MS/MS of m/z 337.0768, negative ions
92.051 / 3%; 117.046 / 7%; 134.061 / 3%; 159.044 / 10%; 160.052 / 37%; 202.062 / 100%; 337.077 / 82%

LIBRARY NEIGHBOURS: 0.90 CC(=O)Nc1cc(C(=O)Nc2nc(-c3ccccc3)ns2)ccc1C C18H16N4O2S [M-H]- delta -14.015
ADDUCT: [M-H]-
CANDIDATE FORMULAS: C17H14N4O2S (+1.0 ppm), C13H19FO7S (+1.6 ppm), C16H19ClN2O2S (-4.4 ppm), C14H18N4O2S2 (-9.0 ppm); 104 CHNOPSFCl formulas within 10 ppm
FORMULA: C17H14N4O2S
FRAGMENTS: 117.046 C7H5N2-
SMILES: CC(=O)Nc1cccc(C(=O)Nc2nc(-c3ccccc3)ns2)c1
INSTRUMENT: Bruker timsTOF Pro 2
COLLISION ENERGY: 20/40/60 eV combined
CCS: 185.7
